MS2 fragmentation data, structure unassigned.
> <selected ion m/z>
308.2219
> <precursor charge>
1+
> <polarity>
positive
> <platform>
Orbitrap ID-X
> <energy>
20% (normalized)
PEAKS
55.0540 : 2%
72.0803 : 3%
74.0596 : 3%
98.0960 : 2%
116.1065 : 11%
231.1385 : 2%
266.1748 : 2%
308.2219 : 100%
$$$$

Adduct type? [M+H]+. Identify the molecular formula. C18H29NO3. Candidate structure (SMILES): C(Oc1ccc(CCOCC2CC2)cc1)C(O)CNC(C)C. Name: Levobetaxolol.
